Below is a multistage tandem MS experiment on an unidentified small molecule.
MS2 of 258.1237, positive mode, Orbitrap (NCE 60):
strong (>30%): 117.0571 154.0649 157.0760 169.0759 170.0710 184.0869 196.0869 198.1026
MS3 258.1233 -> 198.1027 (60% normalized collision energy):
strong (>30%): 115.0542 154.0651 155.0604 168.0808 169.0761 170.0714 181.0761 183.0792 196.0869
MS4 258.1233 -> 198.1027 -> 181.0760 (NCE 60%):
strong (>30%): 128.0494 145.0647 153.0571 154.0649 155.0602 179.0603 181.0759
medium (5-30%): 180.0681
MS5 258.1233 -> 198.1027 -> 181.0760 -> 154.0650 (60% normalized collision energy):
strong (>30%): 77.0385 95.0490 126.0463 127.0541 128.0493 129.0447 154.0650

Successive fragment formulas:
C14H16N3O2+ -(C2H4O2)-> C12H12N3+ -(H3N)-> C12H9N2+ -(CHN)-> C11H8N+
1. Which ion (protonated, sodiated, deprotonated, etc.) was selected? [M+H]+
2. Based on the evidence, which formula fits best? C14H15N3O2
3. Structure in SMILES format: Cn1nc(C2CC2)c2c(C(=O)O)cc(C3CC3)nc21
